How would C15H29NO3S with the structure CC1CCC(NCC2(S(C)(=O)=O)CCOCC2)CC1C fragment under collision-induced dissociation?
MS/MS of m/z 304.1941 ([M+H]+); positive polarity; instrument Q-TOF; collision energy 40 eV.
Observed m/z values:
97.0651  100 <C6H9O+>
114.0919  63 <C6H12NO+>
69.0703  10 <C5H9+>
79.0543  8 <C6H7+>
224.2017  8 <C14H26NO+>
194.0850  7 <C7H16NO3S+>
111.1171  7 <C8H15+>
96.0812  6 <C6H10N+>
67.0548  3 <C5H7+>
77.0386  3 <C6H5+>
304.1947  3 <C15H30NO3S+>
84.0817  2 <C5H10N+>
Ion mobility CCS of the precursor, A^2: 174.5
